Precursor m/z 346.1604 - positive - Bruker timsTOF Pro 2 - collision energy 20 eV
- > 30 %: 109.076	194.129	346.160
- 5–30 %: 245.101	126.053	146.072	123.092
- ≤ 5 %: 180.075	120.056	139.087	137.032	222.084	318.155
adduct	[M+H]+
formula	C13H18F3N7O
groups	tertiary amine; morpholine; pyrazole; trifluoromethyl
name	3-(3,5-dimethyl-1H-pyrazol-4-yl)-4-{[1-(2,2,2-trifluoroethyl)-1H-1,2,3,4-tetrazol-5-yl]methyl}morpholine
smiles	Cc1n[nH]c(C)c1C1COCCN1Cc1nnnn1CC(F)(F)F
